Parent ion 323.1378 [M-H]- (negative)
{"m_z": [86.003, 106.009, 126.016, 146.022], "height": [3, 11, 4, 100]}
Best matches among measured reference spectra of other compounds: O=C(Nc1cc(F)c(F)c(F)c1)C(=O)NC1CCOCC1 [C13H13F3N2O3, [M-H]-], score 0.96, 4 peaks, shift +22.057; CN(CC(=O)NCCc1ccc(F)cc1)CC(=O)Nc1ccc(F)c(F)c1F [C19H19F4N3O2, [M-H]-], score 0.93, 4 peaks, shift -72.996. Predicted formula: C17H19F3N2O. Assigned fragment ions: 146.022 C6H3F3N-; 126.016 C6H2F2N-; 106.009 C6HFN-. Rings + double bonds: 8. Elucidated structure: O=C(Nc1ccc(F)c(F)c1F)NC12CC3CC(CC(C3)C1)C2. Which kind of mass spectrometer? Orbitrap ID-X. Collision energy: 60% (normalized).
